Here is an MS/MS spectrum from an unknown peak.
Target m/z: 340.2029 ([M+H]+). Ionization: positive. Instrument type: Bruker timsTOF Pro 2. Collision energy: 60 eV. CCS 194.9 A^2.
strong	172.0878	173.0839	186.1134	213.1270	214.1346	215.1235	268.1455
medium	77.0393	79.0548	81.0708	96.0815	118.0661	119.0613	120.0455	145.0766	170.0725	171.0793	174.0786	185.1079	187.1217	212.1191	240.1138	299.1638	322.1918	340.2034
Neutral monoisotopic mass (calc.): 339.1947. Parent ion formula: C20H26N3O2+. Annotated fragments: 268.1455 C16H18N3O+; 214.1346 C13H16N3+; 173.0839 C11H11NO+; 172.0878 C10H10N3+; 171.0793 C12H11O+; 119.0613 C7H7N2+; 96.0815 C6H10N+; 79.0548 C6H7+. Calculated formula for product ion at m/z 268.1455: C16H18N3O+. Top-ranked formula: C20H25N3O2. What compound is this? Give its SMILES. O=C(Nc1ccc(-c2ncc3n2CCCC3)cc1)C1CCC(O)CC1.
